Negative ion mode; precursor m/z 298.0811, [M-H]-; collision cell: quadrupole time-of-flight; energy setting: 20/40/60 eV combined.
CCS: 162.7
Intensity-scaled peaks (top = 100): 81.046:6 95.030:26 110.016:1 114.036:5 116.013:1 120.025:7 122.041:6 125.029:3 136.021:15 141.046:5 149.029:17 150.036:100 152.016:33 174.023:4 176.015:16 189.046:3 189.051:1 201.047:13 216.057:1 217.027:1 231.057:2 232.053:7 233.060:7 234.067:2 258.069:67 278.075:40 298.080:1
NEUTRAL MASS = 299.0882
PRECURSOR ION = C13H11F3N3O2-
FRAGMENTS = 278.075 C13H10F2N3O2-, 258.069 C13H9FN3O2-, 176.015 C9H3FNO2-, 152.016 C7H3FNO2-, 150.036 C8H5FNO-, 149.029 C8H4FNO-, 136.021 C7H3FNO-, 95.030 C6H4F-
NEUTRAL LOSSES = FH (hydrogen fluoride) to 278.075
FORMULA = C13H12F3N3O2
RDBE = 8
GROUPS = amide, benzene ring, pyrazole, aryl fluoride
SMILES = Cn1cc(C(=O)Nc2ccc(F)cc2OCC(F)F)cn1
